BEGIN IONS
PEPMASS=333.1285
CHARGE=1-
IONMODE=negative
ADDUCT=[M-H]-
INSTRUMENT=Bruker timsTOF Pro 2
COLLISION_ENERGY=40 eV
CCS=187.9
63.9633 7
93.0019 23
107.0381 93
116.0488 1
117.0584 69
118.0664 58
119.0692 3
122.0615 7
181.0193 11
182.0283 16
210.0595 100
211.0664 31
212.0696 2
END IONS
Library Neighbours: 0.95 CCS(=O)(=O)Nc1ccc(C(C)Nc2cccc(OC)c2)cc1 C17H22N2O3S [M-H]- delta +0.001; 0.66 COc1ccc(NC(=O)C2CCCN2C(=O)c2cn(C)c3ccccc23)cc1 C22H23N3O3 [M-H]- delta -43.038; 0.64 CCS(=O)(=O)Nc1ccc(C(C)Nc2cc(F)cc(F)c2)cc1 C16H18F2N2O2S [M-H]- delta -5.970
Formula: C17H22N2O3S
Smiles: CCS(=O)(=O)Nc1ccc(C(C)Nc2ccccc2OC)cc1
